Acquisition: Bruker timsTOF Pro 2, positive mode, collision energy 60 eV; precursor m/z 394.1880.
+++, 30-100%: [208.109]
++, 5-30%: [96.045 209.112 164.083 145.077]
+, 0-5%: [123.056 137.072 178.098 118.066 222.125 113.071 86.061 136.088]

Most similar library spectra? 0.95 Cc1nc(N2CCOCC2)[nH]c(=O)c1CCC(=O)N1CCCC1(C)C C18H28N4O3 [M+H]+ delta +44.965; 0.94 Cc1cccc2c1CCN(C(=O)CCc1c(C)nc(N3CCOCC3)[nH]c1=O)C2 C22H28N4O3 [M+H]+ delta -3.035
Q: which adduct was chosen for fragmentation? [M+H]+
Possible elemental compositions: C18H32FNO3S2 (-0.1 ppm), C13H25ClFN9O2 (+0.9 ppm), C21H23N5O3 (+1.6 ppm), C11H24ClF4N9 (+7.1 ppm); 83 CHNOPSFCl formulas within 10 ppm
Formula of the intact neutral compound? C21H23N5O3
Inferred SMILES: Cc1nc(N2CCOCC2)[nH]c(=O)c1CCC(=O)Nc1cnc2ccccc2c1
